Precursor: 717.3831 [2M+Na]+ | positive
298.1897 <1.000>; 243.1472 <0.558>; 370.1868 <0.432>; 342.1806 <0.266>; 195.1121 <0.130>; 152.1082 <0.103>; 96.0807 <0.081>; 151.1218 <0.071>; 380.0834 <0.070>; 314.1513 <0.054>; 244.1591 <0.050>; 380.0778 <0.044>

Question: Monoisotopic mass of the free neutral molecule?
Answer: 347.1957
Question: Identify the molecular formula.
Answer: C17H25N5O3
Question: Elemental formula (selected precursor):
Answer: C34H50N10NaO6+
Question: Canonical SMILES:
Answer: COC(=O)c1cn(C2CCN(C(C)c3ncc(C(C)(C)C)o3)C2)nn1
Question: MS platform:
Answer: Bruker timsTOF Pro 2
Question: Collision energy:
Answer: 60 eV
Question: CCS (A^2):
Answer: 261.4
